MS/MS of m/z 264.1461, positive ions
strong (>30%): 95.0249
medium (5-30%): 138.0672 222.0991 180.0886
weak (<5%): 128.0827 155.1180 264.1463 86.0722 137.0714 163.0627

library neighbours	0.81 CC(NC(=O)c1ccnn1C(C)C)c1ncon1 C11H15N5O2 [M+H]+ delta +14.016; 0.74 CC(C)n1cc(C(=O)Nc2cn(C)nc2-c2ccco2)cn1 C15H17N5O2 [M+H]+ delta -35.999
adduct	[M+H]+
neutral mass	263.1382
candidate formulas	C12H17N5O2 (+2.3 ppm), C10H22N3O3P (-4.0 ppm), C12H25NOS2 (+4.1 ppm), C11H22ClN3O2 (-4.7 ppm), C11H21NO6 (+7.4 ppm); 8 CHNOPSFCl formulas within 10 ppm
formula	C12H17N5O2
neutral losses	C3H6 (propene) to 222.0991
smiles	Cc1nc(CN(C)C(=O)c2ccnn2C(C)C)no1
instrument	Bruker timsTOF Pro 2
collision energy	stepped 20/40/60 eV
ccs	159.2
